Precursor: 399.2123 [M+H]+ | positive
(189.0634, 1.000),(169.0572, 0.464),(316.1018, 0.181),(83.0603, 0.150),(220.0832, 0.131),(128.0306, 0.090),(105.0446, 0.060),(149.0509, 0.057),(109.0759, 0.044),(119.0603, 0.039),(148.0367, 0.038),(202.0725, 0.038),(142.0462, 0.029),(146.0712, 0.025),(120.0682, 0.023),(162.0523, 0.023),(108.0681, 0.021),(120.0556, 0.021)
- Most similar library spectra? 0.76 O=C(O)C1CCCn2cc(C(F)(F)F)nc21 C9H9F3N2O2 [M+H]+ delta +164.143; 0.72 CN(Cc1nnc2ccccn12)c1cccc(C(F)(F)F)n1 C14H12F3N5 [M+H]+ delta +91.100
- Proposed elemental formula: C18H25F3N6O
- Give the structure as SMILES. CCCN(CCC)C(=O)c1cc2n(n1)C(C(F)(F)F)CC(c1cnn(C)c1)N2
- Instrument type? Orbitrap ID-X
- CE: NCE 60
